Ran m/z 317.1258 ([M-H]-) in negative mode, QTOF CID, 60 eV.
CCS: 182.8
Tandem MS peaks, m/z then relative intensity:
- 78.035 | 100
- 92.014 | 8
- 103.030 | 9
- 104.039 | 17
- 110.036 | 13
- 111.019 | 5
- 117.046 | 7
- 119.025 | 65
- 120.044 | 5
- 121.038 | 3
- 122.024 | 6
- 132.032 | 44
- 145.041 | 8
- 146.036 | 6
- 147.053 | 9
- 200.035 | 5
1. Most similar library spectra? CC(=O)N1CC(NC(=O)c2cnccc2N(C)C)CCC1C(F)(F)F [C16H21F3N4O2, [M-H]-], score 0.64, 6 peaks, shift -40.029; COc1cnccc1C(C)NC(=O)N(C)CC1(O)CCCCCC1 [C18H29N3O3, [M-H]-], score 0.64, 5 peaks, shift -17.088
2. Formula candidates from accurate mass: C15H18N4O4 (+0.9 ppm), C14H22O8 (+5.1 ppm), C15H23FO4S (+9.3 ppm); 45 CHNOPSFCl formulas within 10 ppm
3. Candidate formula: C15H18N4O4
4. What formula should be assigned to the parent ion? C15H17N4O4-
5. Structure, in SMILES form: CC(NC(=O)c1ccnc(C(=O)O)c1)c1nc(C(C)(C)C)no1
